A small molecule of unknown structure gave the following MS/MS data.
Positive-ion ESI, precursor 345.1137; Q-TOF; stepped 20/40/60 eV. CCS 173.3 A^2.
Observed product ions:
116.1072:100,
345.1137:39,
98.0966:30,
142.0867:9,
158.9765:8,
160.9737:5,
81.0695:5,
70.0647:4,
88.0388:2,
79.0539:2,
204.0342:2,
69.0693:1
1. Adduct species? [M+H]+
2. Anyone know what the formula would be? C16H22Cl2N2O2
3. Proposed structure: O=C(NCCCc1ccc(Cl)cc1Cl)N1CCCC(CO)C1
4. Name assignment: N-[3-(2,4-dichlorophenyl)propyl]-3-(hydroxymethyl)piperidine-1-carboxamide
